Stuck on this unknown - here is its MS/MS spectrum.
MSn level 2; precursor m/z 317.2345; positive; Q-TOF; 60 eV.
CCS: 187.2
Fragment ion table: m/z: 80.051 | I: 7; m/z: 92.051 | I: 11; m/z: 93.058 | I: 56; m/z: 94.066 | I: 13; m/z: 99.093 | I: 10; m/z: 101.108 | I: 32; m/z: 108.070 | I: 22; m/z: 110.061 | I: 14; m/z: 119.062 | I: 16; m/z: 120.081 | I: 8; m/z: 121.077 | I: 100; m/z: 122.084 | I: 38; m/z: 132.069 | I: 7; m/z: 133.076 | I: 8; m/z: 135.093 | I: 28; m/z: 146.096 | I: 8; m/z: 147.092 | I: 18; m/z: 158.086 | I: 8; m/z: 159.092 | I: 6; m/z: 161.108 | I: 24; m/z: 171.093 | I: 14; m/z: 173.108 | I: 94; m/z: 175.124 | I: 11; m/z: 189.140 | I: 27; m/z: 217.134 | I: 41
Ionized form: [M+H]+. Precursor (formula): C18H29N4O+. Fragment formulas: 217.134 C13H17N2O+, 189.140 C12H17N2+, 173.108 C11H13N2+, 135.093 C8H11N2+, 122.084 C7H10N2+, 121.077 C7H9N2+, 101.108 C5H13N2+, 93.058 C6H7N+. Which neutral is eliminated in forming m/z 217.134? C5H12N2. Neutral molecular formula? C18H28N4O. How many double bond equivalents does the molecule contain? 7. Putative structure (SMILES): Cc1cc(N2CCC(CC(=O)N3CCN(C)CC3)CC2)ccn1.
